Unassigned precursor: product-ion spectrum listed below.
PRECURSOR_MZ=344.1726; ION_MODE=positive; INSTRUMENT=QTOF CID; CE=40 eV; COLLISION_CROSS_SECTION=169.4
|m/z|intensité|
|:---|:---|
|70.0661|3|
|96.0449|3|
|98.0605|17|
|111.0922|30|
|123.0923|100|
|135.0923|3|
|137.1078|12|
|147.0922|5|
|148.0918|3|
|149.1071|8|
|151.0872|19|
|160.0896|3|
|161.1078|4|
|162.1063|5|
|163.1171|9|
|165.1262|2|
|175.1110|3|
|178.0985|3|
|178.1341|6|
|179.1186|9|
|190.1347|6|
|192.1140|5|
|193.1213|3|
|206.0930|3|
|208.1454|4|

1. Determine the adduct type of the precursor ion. [M+H]+
2. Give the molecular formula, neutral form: C17H21N5O3
3. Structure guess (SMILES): Cc1nn(C)c(C)c1C1OCCC1NCc1nc(-c2ccco2)no1
